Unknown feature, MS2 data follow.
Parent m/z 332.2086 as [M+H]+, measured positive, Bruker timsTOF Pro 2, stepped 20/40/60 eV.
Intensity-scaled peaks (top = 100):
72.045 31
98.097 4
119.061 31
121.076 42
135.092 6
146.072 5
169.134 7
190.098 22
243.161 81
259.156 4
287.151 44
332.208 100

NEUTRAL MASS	331.2008
PRECURSOR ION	C17H26N5O2+
FRAGMENTS	287.151 C15H19N4O2+; 243.161 C14H19N4+; 121.076 C7H9N2+; 119.061 C7H7N2+; 72.045 C3H6NO+
NEUTRAL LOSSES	C2H7N (dimethylamine or ethylamine) to 287.151
FORMULA	C17H25N5O2
RDBE	8
GROUPS	amide, urea, piperazine, pyrimidine
SMILES	CN(C)C(=O)N1CCN(C(=O)c2ccnc(C3CC3)n2)C(C)(C)C1
NAME	4-(2-cyclopropylpyrimidine-4-carbonyl)-N,N,3,3-tetramethylpiperazine-1-carboxamide
